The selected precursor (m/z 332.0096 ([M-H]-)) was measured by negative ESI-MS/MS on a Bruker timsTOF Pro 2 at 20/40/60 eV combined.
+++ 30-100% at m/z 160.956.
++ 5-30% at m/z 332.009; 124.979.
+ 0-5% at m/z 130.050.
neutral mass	333.0171
candidate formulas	C10HF2N9O3 (-0.5 ppm), C13H13Cl2NO5 (-0.6 ppm), C11H5FN7O3P (-2.0 ppm), C17H13Cl2NS (+6.9 ppm), C11H8N7O2PS (-8.7 ppm); 95 CHNOPSFCl formulas within 10 ppm
formula	C13H13Cl2NO5
precursor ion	C13H12Cl2NO5-
fragments	160.956 C6H3Cl2O-; 130.050 C5H8NO3-; 124.979 C6H2ClO-
smiles	O=C(O)C1CN(C(=O)COc2ccc(Cl)cc2Cl)CCO1
